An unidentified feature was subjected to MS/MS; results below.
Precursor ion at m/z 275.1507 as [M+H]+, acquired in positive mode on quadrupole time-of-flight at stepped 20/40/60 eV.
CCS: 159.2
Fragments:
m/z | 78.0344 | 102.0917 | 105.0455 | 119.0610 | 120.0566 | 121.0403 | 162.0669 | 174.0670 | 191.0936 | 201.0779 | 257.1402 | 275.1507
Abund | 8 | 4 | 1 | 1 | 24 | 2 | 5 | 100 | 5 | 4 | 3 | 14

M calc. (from [M+H]+): 275.1507 - 1.0073 = 274.1434 Da
Considering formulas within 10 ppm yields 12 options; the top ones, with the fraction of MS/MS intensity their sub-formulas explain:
C14H18N4O2 +1.6 ppm, 100%
C11H19FN4O3 -2.5 ppm, 100%
C12H23N2O3P -4.4 ppm, 97%
Fragment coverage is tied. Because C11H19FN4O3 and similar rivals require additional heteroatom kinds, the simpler C14H18N4O2 is chosen (+1.6 ppm; RDBE 8).
MS2 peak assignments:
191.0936 C9H11N4O+, loss of C5H8O
174.0670 C9H8N3O+, loss of C5H11NO
162.0669 C8H8N3O+, loss of C6H11NO
120.0566 C6H6N3+, loss of C8H13NO2
78.0344 C5H4N+, loss of C9H15N3O2
Cleaved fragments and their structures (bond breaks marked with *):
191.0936 *NCCc1nc(-c2ccccn2)no1
174.0670 *CCc1nc(-c2ccccn2)no1
162.0669 *Cc1nc(-c2ccccn2)no1
78.0344 *c1ccccn1
Answer: C14H18N4O2, CC(C)(C)C(=O)NCCc1nc(-c2ccccn2)no1
